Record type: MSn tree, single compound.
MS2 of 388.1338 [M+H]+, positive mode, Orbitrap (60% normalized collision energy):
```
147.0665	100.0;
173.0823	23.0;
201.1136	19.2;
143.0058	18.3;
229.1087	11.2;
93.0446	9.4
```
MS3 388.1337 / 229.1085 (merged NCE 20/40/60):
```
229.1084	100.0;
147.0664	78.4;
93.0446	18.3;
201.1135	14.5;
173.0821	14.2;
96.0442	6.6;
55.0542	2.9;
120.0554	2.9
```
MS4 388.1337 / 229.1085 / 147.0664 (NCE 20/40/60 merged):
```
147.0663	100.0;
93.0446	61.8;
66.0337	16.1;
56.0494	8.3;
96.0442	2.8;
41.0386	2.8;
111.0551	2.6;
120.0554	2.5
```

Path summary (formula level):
C19H20ClFN5O+, minus C7H7ClFN gives C12H13N4O+, minus C5H6O gives C7H7N4+
Formula: C19H19ClFN5O
Name: N-[(3-CHLORO-4-FLUOROPHENYL)METHYL]-1-{[1,2,4]TRIAZOLO[4,3-A]PYRIDIN-3-YL}PIPERIDINE-4-CARBOXAMIDE
Smiles: C1CC(C(=O)NCc2ccc(F)c(Cl)c2)CCN1c1nnc2ccccn12
